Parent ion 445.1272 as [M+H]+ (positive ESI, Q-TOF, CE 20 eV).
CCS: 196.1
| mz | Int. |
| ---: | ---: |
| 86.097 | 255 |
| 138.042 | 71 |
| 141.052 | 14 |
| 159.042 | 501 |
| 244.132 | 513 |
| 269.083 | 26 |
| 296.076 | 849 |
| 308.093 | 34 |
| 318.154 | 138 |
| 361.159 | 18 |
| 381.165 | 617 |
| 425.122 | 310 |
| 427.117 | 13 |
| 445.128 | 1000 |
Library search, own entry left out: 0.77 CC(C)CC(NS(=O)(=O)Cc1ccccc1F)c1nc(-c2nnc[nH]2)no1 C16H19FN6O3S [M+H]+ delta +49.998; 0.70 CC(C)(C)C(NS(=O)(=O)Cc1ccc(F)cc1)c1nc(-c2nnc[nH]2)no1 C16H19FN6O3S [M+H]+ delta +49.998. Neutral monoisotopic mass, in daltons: 444.1191. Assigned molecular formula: C17H19F3N6O3S. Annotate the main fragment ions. 425.122 C17H19F2N6O3S+; 86.097 C5H12N+. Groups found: sulfonamide; benzene ring; trifluoromethyl. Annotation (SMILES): CC(C)CC(NS(=O)(=O)Cc1cccc(C(F)(F)F)c1)c1nc(-c2nnc[nH]2)no1.
